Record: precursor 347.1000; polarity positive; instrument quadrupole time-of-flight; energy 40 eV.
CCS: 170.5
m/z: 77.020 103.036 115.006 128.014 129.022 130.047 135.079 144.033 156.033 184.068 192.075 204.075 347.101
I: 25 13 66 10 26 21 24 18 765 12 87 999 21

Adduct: [M+H]+
Formula: C13H14ClF3N6
Smiles: CN(Cc1nnc2n1CCCC2C(F)(F)F)c1ncncc1Cl
